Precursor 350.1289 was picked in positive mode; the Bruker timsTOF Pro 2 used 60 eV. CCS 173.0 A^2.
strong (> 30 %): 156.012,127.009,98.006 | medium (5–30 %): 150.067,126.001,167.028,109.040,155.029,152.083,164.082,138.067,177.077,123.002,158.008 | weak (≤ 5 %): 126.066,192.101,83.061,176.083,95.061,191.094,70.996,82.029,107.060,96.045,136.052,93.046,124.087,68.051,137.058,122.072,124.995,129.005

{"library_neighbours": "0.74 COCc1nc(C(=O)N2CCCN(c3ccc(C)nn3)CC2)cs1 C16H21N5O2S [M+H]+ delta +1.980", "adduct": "[M+H]+", "formula": "C15H19N5O3S", "smiles": "COCc1nc(C(=O)N2CCN(c3nccc(OC)n3)CC2)cs1", "name": "4-methoxy-2-{4-[2-(methoxymethyl)-1,3-thiazole-4-carbonyl]piperazin-1-yl}pyrimidine"}
